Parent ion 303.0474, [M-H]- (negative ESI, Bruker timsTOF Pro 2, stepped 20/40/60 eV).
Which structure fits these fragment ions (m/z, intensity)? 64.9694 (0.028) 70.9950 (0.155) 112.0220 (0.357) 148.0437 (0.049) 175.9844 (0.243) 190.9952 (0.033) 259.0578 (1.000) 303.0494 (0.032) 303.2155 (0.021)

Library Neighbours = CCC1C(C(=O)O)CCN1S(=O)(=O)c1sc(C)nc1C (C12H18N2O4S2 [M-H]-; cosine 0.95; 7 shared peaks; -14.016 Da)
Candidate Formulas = C11H16N2O4S2 (-1.6 ppm), C11H13FN2O5S (+5.8 ppm), C9H13N4O6P (-8.5 ppm), C10H13ClN4O5 (-9.1 ppm); 70 CHNOPSFCl formulas within 10 ppm
Formula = C11H16N2O4S2
Fragments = 259.0578 C10H15N2O2S2-, 175.9844 C5H6NO2S2-, 112.0220 C5H6NS-
Neutral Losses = CO2 (carbon dioxide) to 259.0578
Smiles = Cc1nc(C)c(S(=O)(=O)N2CC(C)C(C(=O)O)C2)s1
